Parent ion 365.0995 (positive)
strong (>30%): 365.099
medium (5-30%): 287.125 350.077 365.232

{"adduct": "[M+Na]+", "formula": "C19H18O6", "instrument": "Orbitrap ID-X", "collision_energy": "20% (normalized)"}
